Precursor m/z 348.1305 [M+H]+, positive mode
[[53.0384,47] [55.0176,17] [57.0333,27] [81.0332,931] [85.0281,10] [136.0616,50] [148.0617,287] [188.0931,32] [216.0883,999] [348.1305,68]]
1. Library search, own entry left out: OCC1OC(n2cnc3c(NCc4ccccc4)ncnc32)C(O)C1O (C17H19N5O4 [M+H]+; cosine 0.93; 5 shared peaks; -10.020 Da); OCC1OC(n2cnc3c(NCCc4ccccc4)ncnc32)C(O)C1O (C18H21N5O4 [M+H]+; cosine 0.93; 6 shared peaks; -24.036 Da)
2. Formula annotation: C15H17N5O5
3. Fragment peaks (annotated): 216.0883 C10H10N5O+; 188.0931 C9H10N5+; 148.0617 C6H6N5+; 136.0616 C5H6N5+; 81.0332 C5H5O+; 53.0384 C4H5+
4. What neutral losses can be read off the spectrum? C5H8O4 (an anhydropentose) to 216.0883
5. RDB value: 10
6. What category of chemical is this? Purine nucleosides
7. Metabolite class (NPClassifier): Alkaloids; Pseudoalkaloids; Purine alkaloids
8. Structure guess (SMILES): OCC1OC(n2cnc3c(NCc4ccco4)ncnc32)C(O)C1O
9. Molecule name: Kinetin riboside
10. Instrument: Orbitrap ID-X
11. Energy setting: stepped or merged NCE 20/30/60
